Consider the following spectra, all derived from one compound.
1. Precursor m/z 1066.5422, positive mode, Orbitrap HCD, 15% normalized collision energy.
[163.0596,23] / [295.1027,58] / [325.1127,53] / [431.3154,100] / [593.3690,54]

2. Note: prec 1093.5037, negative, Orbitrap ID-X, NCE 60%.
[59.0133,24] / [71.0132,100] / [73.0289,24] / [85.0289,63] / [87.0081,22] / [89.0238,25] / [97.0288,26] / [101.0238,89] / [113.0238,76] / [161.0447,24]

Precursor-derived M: 1048.5084 from 1066.5422 as [M+NH4]+, 1048.5055 from 1093.5037 as [M+HCOO]-.
- Neutral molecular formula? C50H80O23
- Main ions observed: from the [M+HCOO]- precursor, 113.0238 C5H5O3-; 101.0238 C4H5O3-; 97.0288 C5H5O2-; 85.0289 C4H5O2-; 71.0132 C3H3O2-
- Which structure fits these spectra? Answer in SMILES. CC1CCC2(OC1)OC1CC3C4CCC5CC(OC6OC(CO)C(OC7OC(CO)C(O)C(OC8OCC(O)C(O)C8O)C7OC7OC(CO)C(O)C(O)C7O)C(O)C6O)CCC5(C)C4CC(=O)C3(C)C1C2C
- Which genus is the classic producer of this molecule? Tribulus
